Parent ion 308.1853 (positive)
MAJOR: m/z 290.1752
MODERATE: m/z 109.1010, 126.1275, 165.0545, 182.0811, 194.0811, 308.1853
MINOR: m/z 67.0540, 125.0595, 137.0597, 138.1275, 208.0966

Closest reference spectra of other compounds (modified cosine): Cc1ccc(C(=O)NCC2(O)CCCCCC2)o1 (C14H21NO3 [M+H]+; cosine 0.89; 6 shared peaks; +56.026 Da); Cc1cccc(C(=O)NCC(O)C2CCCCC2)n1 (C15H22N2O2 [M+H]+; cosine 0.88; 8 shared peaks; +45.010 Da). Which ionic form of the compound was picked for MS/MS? [M+H]+. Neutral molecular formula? C17H25NO4. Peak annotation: 290.1752 C17H24NO3+; 194.0811 C10H12NO3+; 182.0811 C9H12NO3+; 165.0545 C9H9O3+; 137.0597 C8H9O2+; 126.1275 C8H16N+; 125.0595 C7H9O2+; 109.1010 C8H13+. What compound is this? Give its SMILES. C(Oc1cccc(OC)c1)C(=O)NCC(O)C1CCCCC1. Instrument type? Orbitrap ID-X. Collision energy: NCE 15.
